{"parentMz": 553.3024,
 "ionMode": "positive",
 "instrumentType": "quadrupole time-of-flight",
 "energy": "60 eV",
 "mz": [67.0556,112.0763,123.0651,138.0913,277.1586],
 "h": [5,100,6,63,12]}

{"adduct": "[2M+H]+", "formula": "C15H20N2O3", "smiles": "Cc1ccc(NC(=O)C2CCCCC(=O)N2)c(C)c1O", "name": "N-(3-hydroxy-2,4-dimethylphenyl)-7-oxoazepane-2-carboxamide"}
